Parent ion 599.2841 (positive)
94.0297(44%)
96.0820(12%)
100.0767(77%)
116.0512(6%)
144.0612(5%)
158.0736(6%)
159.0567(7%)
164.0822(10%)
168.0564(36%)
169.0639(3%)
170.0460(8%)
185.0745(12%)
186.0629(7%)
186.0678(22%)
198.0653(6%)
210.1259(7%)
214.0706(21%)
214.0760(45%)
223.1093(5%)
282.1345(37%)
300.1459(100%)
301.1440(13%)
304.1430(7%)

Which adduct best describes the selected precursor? [2M+H]+
What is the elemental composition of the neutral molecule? C15H17N5O2
Main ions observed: 300.1459 C15H18N5O2+, 282.1345 C15H16N5O+, 214.0706 C10H8N5O+
Deduced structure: CC(C)C(O)Cn1cnc2c(nnn2-c2ccccc2)c1=O
Which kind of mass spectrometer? Bruker timsTOF Pro 2
Which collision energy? 60 eV
CCS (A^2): 239.9
